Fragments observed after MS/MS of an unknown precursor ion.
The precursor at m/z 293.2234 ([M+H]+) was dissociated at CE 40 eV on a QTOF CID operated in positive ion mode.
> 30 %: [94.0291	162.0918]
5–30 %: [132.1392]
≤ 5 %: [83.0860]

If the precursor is [M+H]+, then M = 293.2234 - 1.0073 = 292.2161 Da.
10 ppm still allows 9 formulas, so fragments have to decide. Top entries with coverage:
C14H29FN2O3 -0.3 ppm, 9%
C10H28N8S +1.2 ppm, 92%
C17H28N2O2 +3.6 ppm, 100%
C12H29ClN6 +6.5 ppm, 92%
C14H32N2O2S -8.0 ppm, 9%
The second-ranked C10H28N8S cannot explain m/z 132.1392, whereas C17H28N2O2 assigns it as C7H18NO+.
Fragment-based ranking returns C17H28N2O2; error = +3.6 ppm, RDBE = 5.
Main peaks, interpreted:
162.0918 C10H12NO+, loss of C7H17NO
132.1392 C7H18NO+, loss of C10H11NO
94.0291 C5H4NO+, loss of C12H25NO
Substructure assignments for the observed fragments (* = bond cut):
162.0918 *C(=O)c1cccn1C1CCCC1
132.1392 *N(C)C(CO)CC(C)C
94.0291 *C(=O)c1cccn1*
Structure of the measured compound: 1-cyclopentyl-N-(1-hydroxy-4-methylpentan-2-yl)-N-methyl-1H-pyrrole-2-carboxamide, C17H28N2O2, CC(C)CC(CO)N(C)C(=O)c1cccn1C1CCCC1.
Configuration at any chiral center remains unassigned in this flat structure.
